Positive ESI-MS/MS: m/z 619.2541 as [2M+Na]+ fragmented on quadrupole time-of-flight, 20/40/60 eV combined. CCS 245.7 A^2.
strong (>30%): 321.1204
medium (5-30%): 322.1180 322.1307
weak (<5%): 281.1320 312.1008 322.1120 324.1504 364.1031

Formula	C17H18N2O3
